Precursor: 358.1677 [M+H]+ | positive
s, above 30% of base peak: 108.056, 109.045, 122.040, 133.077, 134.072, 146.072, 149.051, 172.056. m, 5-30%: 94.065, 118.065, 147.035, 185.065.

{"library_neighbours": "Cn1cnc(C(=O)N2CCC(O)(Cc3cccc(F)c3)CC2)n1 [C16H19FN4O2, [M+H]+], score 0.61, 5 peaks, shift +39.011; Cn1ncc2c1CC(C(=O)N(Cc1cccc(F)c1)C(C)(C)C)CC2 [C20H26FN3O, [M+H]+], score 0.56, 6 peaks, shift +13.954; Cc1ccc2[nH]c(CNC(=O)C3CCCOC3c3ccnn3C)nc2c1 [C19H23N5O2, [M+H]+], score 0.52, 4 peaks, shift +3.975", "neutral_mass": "357.1601", "formula": "C18H20FN5O2", "diagnostic_ions": "109.045 = fluorobenzyl", "groups": "amide, methoxy, aniline nitrogen, nitrile, benzene ring, piperidine, pyrazole", "smiles": "c1(C#N)c(F)cccc1N1CCCC(c2n[nH]cc2NC(=O)COC)C1", "instrument": "Bruker timsTOF Pro 2", "collision_energy": "60 eV", "ccs": "183.2"}
